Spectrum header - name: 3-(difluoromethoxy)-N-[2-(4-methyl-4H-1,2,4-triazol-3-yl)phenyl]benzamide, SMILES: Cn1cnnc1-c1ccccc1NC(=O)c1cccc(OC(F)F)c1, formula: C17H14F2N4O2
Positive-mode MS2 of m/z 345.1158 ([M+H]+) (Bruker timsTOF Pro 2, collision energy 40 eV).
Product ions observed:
m/z (Th)     Relative     Ion
95.030       0.10
108.056      0.06
143.031      0.26         C7H5F2O+
171.026      1.00         C8H5F2O2+
260.107      0.06
307.100      0.02
327.106      0.09         C17H13F2N4O+
